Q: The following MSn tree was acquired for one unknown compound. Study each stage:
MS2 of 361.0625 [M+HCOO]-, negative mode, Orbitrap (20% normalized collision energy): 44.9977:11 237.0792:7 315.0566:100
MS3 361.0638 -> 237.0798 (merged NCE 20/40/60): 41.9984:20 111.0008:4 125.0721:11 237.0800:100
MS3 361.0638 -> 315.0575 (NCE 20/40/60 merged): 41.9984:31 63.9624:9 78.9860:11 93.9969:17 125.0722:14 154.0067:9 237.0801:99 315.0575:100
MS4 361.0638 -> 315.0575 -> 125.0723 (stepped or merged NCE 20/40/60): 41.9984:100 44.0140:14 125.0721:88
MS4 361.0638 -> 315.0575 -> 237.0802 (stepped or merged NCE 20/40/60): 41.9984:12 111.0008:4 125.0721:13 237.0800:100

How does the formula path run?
C14H18ClN2O5S- -(C2H4O4S)-> C12H14ClN2O-
C14H18ClN2O5S- -(CH2O2)-> C13H16ClN2O3S- -(C7H7ClO2S)-> C6H9N2O-
C14H18ClN2O5S- -(CH2O2)-> C13H16ClN2O3S- -(CH2O2S)-> C12H14ClN2O-
- What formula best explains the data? C13H17ClN2O3S
- Give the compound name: 3-chloro-N-(1-methylsulfonylpiperidin-3-yl)benzamide
- Tentative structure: CS(=O)(=O)N1CCCC(NC(=O)c2cccc(Cl)c2)C1
